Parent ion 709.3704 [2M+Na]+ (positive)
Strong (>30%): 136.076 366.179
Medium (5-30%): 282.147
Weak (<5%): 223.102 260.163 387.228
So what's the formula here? C19H25N3O3. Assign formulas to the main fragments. 366.179 C19H25N3NaO3+, 282.147 C16H21NNaO2+, 136.076 C8H10NO+. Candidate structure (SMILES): COc1ccccc1C(NC(=O)CC1CCCCC1)c1noc(C)n1. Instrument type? Bruker timsTOF Pro 2. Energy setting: 60 eV. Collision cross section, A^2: 273.9.
